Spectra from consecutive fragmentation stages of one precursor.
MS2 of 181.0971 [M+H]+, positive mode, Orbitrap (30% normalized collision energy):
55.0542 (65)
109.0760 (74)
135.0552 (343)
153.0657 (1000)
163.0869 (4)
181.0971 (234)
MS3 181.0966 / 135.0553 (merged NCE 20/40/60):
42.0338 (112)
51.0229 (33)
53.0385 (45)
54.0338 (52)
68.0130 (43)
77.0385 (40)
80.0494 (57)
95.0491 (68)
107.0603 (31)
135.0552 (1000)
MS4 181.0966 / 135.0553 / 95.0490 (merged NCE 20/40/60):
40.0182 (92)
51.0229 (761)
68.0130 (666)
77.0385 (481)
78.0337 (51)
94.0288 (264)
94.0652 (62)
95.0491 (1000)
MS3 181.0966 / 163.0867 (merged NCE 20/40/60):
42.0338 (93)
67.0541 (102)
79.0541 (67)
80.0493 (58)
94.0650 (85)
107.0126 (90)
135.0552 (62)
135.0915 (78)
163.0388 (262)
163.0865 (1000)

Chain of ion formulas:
C9H13N2O2+, minus C2H6O gives C7H7N2O+, minus CN2 gives C6H7O+
C9H13N2O2+, minus H2O gives C9H11N2O+
Formula: C9H12N2O2
Smiles: c1(C(=O)O)cn(C)nc1C1CCC1
